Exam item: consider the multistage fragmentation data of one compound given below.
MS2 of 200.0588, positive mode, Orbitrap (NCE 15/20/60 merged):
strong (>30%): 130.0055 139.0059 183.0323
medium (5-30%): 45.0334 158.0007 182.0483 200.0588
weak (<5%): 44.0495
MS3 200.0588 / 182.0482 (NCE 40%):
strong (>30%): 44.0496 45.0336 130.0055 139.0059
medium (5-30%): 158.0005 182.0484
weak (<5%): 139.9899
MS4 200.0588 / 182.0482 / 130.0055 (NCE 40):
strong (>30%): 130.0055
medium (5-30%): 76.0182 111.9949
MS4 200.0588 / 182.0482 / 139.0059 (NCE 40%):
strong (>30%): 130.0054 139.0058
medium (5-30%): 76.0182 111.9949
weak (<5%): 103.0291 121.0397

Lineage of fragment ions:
C8H11ClN3O+, minus H2O gives C8H9ClN3+, minus C2H5N gives C6H4ClN2+
ADDUCT	[M+H]+
FORMULA	C8H10ClN3O
SMILES	NCCNC(=O)c1ccc(Cl)cn1
NAME	Lazabemide
